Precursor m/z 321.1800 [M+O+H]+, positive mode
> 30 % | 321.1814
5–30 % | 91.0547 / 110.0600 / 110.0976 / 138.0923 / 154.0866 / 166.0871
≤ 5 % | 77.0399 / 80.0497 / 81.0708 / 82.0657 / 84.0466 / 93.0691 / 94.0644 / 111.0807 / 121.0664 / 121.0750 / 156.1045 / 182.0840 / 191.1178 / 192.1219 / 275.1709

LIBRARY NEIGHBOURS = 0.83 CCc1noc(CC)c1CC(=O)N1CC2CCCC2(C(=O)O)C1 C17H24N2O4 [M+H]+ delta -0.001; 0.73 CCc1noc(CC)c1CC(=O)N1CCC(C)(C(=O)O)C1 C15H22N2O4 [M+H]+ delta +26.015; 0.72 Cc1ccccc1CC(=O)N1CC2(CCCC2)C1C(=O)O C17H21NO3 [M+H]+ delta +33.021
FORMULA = C17H24N2O3
PRECURSOR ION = C17H25N2O4+
SMILES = COc1ccc(C(NC(=O)NC2(CO)CCC2)C2CC2)cc1
INSTRUMENT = Bruker timsTOF Pro 2
COLLISION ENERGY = 20/40/60 eV combined
CCS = 247.3
